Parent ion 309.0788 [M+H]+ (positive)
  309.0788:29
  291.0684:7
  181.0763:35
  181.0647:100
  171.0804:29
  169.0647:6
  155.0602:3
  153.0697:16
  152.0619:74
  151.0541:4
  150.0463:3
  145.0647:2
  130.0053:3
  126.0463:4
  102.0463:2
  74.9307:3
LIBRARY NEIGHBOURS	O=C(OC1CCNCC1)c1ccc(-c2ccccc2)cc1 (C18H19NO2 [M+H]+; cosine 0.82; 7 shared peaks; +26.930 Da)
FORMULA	C18H13ClN2O
SMILES	C1Cc2ccc(C(=O)Nc3ccc(Cl)cn3)c3cccc1c23
INSTRUMENT	Orbitrap ID-X, MSn scans merged into one pseudo-MS2
COLLISION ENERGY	stepped or merged NCE 20/30/40/60
